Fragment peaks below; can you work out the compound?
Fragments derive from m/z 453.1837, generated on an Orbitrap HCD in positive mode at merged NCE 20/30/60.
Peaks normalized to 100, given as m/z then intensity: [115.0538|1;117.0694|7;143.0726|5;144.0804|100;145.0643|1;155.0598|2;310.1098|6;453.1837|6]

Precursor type [M+H]+; M(neutral) = 453.1837 - 1.0073 = 452.1764 Da.
Accurate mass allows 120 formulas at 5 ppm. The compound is C26H21FN6O (+0.7 ppm, 19 rings plus double bonds).
Sub-formulas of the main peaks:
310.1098 C16H13FN5O+, loss of C10H9N
144.0804 C10H10N+, loss of C16H12FN5O
Candidate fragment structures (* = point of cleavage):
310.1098 *n1ccc2c(nnc3c(-c4ccc(F)cc4)c(CC)nn32)c1=O
144.0804 *CCc1c[nH]c2ccccc12
Pretty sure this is CCc1nn2c(nnc3c(=O)n(CCc4c[nH]c5ccccc45)ccc32)c1-c1ccc(F)cc1 - formula checks out as C26H21FN6O.
Q: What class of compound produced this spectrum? Azoles / Pyrazoles
